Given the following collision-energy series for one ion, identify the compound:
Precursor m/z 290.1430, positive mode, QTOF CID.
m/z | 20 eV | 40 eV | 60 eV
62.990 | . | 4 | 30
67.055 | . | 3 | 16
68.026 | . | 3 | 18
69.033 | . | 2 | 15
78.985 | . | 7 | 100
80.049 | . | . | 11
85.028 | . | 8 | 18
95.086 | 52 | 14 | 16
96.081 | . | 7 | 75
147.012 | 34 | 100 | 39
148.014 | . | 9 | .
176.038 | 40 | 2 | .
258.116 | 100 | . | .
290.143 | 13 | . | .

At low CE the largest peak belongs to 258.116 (C12H20NO3S+); by high CE, 78.985 (CH3O2S+) is largest.
Adduct	[M+H]+
Fragments	258.116 C12H20NO3S+, 176.038 C6H10NO3S+, 147.012 C5H7O3S+, 96.081 C6H10N+, 95.086 C7H11+, 80.049 C5H6N+, 78.985 CH3O2S+, 69.033 C4H5O+
Formula	C13H23NO4S
Smiles	COC1CCN(C(=O)C2(S(C)(=O)=O)CC2)CC1(C)C
